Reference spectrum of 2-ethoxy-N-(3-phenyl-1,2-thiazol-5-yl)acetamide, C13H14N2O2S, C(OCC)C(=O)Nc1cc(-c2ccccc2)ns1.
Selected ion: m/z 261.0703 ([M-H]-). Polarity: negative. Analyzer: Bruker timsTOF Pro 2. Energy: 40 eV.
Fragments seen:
strong (>30%): 175.0341
medium (5-30%): 81.9761 138.9974 176.0178 261.0722
weak (<5%): 70.9841 203.0293 233.0402
